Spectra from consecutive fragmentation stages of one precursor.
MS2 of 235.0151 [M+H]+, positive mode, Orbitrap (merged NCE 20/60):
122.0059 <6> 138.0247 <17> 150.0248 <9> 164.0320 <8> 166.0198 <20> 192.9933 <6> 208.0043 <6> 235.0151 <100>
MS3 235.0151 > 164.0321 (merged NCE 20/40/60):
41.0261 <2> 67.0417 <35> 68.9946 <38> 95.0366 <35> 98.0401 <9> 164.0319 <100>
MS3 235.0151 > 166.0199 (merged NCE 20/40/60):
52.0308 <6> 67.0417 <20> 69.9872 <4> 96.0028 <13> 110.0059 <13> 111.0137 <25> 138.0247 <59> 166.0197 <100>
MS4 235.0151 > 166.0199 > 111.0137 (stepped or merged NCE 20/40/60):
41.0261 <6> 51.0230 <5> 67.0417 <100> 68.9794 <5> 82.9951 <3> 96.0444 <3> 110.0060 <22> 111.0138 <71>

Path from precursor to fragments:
C8H6F3N2OS+ -(CF3)-> C7H6N2OS+ -(C2HNO)-> C5H5NS+
1. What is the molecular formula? C8H5F3N2OS
2. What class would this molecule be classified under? Benzothiazoles
3. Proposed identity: riluzole
4. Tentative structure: Nc1nc2ccc(OC(F)(F)F)cc2s1
